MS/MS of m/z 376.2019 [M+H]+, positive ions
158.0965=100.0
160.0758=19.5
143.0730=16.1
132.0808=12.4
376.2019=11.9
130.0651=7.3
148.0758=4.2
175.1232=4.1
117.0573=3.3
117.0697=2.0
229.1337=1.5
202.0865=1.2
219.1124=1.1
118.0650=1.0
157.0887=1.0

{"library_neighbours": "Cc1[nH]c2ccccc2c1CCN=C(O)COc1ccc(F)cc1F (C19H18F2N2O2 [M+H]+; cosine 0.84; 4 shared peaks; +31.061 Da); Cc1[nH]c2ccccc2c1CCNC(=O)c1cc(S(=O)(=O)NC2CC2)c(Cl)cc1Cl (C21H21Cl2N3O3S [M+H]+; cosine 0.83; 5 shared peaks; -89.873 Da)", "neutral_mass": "375.1947", "formula": "C23H25N3O2", "fragments": "160.0758 C10H10NO+, 158.0965 C11H12N+, 143.0730 C10H9N+", "diagnostic_ions": "130.0651 = indolylmethyl (quinolinium)", "smiles": "COc1cccc2ccn(CCC(=O)NCCc3cn(C)c4ccccc34)c12", "name": "3-(7-methoxy-1H-indol-1-yl)-N-[2-(1-methyl-1H-indol-3-yl)ethyl]propanamide", "instrument": "Orbitrap ID-X", "collision_energy": "merged NCE 20/30/60"}
